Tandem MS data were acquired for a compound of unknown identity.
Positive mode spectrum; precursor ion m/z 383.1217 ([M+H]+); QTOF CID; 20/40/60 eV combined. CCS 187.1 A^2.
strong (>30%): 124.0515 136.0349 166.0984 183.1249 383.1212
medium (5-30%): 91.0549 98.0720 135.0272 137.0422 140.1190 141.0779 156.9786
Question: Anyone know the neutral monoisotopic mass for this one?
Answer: 382.1133
Question: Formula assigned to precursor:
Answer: C16H23N4O3S2+
Question: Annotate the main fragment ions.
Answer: 183.1249 C8H15N4O+, 166.0984 C8H12N3O+, 140.1190 C7H14N3+, 137.0422 C8H9S+, 136.0349 C8H8S+, 135.0272 C8H7S+, 124.0515 C5H6N3O+, 98.0720 C4H8N3+
Question: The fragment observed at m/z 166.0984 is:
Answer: C8H12N3O+
Question: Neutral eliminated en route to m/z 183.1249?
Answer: C8H8O2S2
Question: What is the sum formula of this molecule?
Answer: C16H22N4O3S2
Question: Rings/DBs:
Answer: 8
Question: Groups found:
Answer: sulfone; urea; thiophene; pyrazole
Question: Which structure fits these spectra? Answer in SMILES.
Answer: Cc1cc(NC(=O)NC2CC(C)S(=O)(=O)c3sccc32)nn1C(C)C
